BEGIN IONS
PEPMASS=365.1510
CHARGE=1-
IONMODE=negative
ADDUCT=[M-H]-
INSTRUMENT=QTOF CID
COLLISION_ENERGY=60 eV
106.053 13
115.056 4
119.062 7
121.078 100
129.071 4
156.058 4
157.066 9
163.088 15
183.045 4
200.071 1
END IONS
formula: C21H22N2O4
smiles: CC(=O)N(C)c1cccc(NC(=O)CC2(C(=O)O)Cc3ccccc3C2)c1
